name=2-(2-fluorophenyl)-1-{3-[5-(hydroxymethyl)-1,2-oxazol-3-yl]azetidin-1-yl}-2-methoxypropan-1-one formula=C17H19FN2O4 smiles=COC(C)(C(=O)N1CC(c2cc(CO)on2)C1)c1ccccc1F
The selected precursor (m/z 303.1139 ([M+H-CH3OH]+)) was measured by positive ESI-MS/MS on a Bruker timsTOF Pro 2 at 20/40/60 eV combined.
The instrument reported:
> 30 % at m/z 121.0454 [C8H6F+]; 130.0645 [C9H8N+]; 132.0811 [C9H10N+].
5–30 % at m/z 75.0258; 101.0406; 117.0583; 303.1146 [C16H16FN2O3+].
≤ 5 % at m/z 73.0073 [C6H+]; 93.0586; 115.0548 [C9H7+]; 275.1166.
